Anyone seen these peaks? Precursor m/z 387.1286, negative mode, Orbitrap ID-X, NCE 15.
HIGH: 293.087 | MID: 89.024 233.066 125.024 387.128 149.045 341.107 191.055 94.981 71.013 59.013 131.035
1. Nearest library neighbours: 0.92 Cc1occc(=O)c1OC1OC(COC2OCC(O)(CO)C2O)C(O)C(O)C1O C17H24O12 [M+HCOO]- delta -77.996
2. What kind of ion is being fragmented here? [M-H]-
3. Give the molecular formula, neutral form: C17H24O10
4. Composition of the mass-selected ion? C17H23O10-
5. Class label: Organooxygen compounds / Carbohydrates and carbohydrate conjugates
6. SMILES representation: OCC1(O)COC(OCC2OC(Oc3ccccc3)C(O)C(O)C2O)C1O
